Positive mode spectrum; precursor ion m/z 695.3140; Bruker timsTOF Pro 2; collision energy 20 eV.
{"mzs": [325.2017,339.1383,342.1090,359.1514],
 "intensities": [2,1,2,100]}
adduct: [2M+Na]+
formula: C16H24N4O2S
fragments: 359.1514 C16H24N4NaO2S+
